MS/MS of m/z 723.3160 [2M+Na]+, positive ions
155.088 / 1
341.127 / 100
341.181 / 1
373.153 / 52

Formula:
C21H22N2O3
Annotate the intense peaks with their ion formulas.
373.153 C21H22N2NaO3+
Determine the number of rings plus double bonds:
12
Proposed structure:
c1(C(C)NC(=O)c2c(C)[nH]c(C(=O)OC)c2C)ccc2ccccc2c1
MS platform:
Bruker timsTOF Pro 2
Energy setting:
60 eV
Collision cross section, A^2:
265.9
